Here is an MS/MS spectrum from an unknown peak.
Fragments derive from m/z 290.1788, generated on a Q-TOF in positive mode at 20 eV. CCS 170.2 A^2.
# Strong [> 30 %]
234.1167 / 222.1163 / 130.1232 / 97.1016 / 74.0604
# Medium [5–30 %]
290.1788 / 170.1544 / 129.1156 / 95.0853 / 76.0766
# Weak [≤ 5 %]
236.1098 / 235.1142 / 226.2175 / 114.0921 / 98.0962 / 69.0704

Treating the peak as [M+H]+ leaves a neutral of 290.1788 - 1.0073 = 289.1715 Da.
For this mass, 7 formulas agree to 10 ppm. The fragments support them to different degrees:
C12H21F2N5O +0.4 ppm, 89%
C14H27NO3S +1.2 ppm, 99%
C14H25ClFN3 -2.0 ppm, 56%
C15H20FN5 +4.3 ppm, 59%
C14H24FNO4 +8.9 ppm, 98%
Fragment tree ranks C14H27NO3S first (+1.2 ppm, RDBE 2).
Annotated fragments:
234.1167 C10H20NO3S+, loss of C4H8
222.1163 C9H20NO3S+, loss of C5H8
130.1232 C7H16NO+, loss of C7H12O2S
129.1156 C7H15NO+, loss of C7H13O2S
114.0921 C6H12NO+, loss of C8H16O2S
97.1016 C7H13+, loss of C7H15NO3S
95.0853 C7H11+, loss of C7H17NO3S
74.0604 C3H8NO+, loss of C11H20O2S
69.0704 C5H9+, loss of C9H19NO3S
The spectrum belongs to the C14H27NO3S compound S(=O)(=O)(CC1CCCCC1)N1CCOC(C(C)C)C1.
